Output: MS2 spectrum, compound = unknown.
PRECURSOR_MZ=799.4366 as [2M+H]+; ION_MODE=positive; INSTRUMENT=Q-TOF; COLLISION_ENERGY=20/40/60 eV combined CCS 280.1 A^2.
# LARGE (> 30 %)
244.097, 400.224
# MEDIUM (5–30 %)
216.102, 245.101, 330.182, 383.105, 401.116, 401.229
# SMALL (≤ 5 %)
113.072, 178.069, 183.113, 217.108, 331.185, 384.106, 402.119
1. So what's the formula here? C22H29N3O4
2. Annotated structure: CCOc1cc2c(c3[nH]c(C(=O)N4CCN(C(=O)C(C)C)CC4)cc13)OC(C)C2
